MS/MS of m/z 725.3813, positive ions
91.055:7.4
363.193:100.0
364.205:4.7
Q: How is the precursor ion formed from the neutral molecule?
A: [2M+H]+
Q: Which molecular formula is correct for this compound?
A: C20H22N6O
Q: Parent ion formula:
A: C40H45N12O2+
Q: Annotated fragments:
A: 363.193 C20H23N6O+; 91.055 C7H7+
Q: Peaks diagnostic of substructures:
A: 91.055 = benzyl/tropylium
Q: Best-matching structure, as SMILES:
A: O=C1CC(CNc2ncnc3c2ncn3C2CC2)CN1Cc1ccccc1
Q: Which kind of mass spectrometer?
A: Bruker timsTOF Pro 2
Q: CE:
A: 20/40/60 eV combined
Q: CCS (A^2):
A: 254.7
